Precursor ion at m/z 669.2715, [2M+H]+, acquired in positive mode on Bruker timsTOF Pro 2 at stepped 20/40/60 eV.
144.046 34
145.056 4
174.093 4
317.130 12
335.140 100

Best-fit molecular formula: C20H18N2O3
Anyone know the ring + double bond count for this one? 13
What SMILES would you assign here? N#CCc1cccc(C(=O)N2CC(C(=O)O)C(c3ccccc3)C2)c1
